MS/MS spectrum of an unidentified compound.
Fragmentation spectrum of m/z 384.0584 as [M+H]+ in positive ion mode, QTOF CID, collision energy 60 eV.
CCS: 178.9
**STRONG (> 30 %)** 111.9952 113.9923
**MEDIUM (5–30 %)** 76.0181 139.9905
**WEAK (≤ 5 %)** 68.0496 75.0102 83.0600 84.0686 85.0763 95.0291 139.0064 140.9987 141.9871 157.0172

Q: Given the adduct [M+H]+, what is the neutral mass? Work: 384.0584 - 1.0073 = 383.0511 Da.
Neutral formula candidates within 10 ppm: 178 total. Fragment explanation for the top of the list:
C17H13N5O2S2 +0.1 ppm, 100%
C13H10FN5O8 -0.6 ppm, 100%
C16H15ClFN3O3S +1.2 ppm, 100%
Tie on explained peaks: C16H15ClFN3O3S vs C17H13N5O2S2. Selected C16H15ClFN3O3S at +1.2 ppm, RDBE 10.
Taking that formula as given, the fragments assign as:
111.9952 C5H3ClN+, loss of C11H13FN2O3S
95.0291 C6H4F+, loss of C10H12ClN3O3S
83.0600 C4H7N2+, loss of C12H9ClFNO3S
76.0181 C5H2N+, loss of C11H14ClFN2O3S
68.0496 C4H6N+, loss of C12H10ClFN2O3S
Rough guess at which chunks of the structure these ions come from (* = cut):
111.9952 *c1cc(Cl)ccn1
95.0291 *c1ccccc1F
83.0600 *N1CCN(*)CC1
76.0181 *c1ccnc(*)c1
Spectrum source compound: Fc1ccccc1S(=O)(=O)N1CCN(C(=O)c2cc(Cl)ccn2)CC1, C16H15ClFN3O3S.
